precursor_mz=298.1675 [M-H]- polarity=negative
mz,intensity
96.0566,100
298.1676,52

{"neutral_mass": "299.1746", "candidate_formulas": "C16H21N5O (+0.6 ppm), C14H26N3O2P (-5.0 ppm), C13H27F2NO2S (+5.7 ppm), C10H26ClN5O3 (+7.9 ppm), C11H27FN3O3P (-8.8 ppm); 17 CHNOPSFCl formulas within 10 ppm", "formula": "C16H21N5O", "rdbe": "9", "smiles": "CN1CCC(NC(=O)Cc2cnnn2C)C1c1ccccc1", "instrument": "Bruker timsTOF Pro 2", "collision_energy": "20 eV", "ccs": "184.4"}
